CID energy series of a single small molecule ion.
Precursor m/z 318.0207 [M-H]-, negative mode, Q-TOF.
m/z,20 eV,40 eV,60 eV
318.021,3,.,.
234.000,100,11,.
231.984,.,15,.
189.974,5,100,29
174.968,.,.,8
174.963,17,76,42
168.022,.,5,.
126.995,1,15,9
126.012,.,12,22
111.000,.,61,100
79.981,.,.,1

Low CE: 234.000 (C8H9ClNO3S-) most intense. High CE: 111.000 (C6H4Cl-) most intense.
Formula	C12H14ClNO5S
Smiles	C1COC(CC(=O)O)CN1S(=O)(=O)c1ccc(Cl)cc1
